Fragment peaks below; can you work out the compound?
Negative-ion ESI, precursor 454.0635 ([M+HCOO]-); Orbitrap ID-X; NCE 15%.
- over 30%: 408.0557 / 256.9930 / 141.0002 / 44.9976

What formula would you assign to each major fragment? 44.9976 CHO2-. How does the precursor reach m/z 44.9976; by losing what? C18H19NO6S2. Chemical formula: C18H19NO6S2. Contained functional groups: secondary amine, benzene ring. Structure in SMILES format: O=S1(=O)CC(NCc2ccc3c(c2)OCO3)C(S(=O)(=O)c2ccccc2)C1.
